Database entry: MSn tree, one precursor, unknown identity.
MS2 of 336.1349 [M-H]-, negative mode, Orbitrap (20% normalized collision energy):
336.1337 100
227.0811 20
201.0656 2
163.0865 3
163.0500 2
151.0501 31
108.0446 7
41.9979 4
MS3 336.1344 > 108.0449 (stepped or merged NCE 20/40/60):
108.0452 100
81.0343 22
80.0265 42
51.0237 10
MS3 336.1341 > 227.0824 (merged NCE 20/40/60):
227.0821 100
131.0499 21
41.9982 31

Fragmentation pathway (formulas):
C19H18N3O3- -(C13H12N2O2)-> C6H6NO-
C19H18N3O3- -(C6H7NO)-> C13H11N2O2-
formula: C19H19N3O3
smiles: Cc1ccc(-c2nc(CCNC(=O)c3ccc(=O)n(C)c3)co2)cc1
